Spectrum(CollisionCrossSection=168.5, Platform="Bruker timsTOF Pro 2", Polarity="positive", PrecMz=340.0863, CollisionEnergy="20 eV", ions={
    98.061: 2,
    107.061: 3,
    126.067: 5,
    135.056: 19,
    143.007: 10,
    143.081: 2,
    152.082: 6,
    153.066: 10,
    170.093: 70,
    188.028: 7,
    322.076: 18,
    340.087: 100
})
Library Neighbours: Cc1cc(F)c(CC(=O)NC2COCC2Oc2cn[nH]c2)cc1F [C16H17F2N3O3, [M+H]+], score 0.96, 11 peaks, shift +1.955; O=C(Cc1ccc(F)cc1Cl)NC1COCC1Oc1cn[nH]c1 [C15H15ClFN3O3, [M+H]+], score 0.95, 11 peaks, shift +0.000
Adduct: [M+H]+
Formula: C15H15ClFN3O3
Groups: amide; benzene ring; pyrazole; aryl fluoride; aryl chloride
Smiles: c1(OC2COCC2NC(=O)Cc2ccc(F)c(Cl)c2)cn[nH]c1
